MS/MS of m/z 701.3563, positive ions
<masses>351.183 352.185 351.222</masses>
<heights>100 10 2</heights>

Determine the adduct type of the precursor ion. [2M+H]+
What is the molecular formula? C20H22N4O2
Can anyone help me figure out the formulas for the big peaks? 351.183 C20H23N4O2+
MS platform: Bruker timsTOF Pro 2
Which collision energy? stepped 20/40/60 eV
Collision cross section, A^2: 271.1
